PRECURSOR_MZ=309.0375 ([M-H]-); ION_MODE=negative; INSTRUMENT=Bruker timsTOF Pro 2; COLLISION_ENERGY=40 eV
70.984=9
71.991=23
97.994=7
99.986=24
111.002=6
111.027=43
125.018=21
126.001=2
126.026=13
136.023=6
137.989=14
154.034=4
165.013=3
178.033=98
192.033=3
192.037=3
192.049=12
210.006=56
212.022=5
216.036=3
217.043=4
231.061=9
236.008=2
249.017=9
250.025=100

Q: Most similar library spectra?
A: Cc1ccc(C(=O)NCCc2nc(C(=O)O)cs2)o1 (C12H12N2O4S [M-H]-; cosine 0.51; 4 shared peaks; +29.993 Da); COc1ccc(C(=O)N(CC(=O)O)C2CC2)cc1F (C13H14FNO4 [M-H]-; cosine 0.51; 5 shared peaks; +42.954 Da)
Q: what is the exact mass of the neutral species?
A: 310.0446
Q: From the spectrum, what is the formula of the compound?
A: C13H14N2O3S2
Q: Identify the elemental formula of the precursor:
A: C13H13N2O3S2-
Q: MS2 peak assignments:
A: 250.025 C11H10N2OS2-, 111.027 C6H7S-, 99.986 C3H2NOS-
Q: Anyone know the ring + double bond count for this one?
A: 8
Q: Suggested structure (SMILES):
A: C(NC(=O)c1cc(C)c(C)s1)c1nc(C(=O)O)c(C)s1
